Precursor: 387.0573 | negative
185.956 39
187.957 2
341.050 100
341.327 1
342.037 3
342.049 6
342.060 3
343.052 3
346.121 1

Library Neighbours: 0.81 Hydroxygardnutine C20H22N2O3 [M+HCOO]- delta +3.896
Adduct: [M+HCOO]-
Formula: C14H19BrN2O3
Fragments: 341.050 C14H18BrN2O3-; 185.956 C6H5BrNO-
Rdbe: 6
Groups: amide; alcohol; pyridine; aryl bromide
Smiles: Cn1cc(Br)c(C(=O)NC2CCC(CO)CC2)cc1=O
Instrument: Bruker timsTOF Pro 2
Collision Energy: 20 eV
Ccs: 239.3
